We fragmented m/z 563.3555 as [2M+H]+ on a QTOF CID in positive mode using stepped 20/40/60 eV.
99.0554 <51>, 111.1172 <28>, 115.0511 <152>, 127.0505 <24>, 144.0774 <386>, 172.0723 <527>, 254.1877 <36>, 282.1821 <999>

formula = C14H23N3O3
fragments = 282.1821 C14H24N3O3+, 172.0723 C6H10N3O3+, 144.0774 C5H10N3O2+, 115.0511 C4H7N2O2+, 99.0554 C4H7N2O+
smiles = CC1CCCC(NC(=O)C(=O)N2CCNC(=O)C2)CC1
